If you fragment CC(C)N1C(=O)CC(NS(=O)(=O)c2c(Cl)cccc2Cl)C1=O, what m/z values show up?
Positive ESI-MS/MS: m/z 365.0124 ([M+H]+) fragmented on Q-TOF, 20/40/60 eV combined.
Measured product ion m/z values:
{"mz": [108.9847, 144.9612, 160.9559, 176.9974, 192.9282, 208.9227, 219.0440],
 "intensity": [0.73, 1.00, 0.57, 0.54, 0.56, 0.42, 0.70]}
CCS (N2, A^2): 173.0
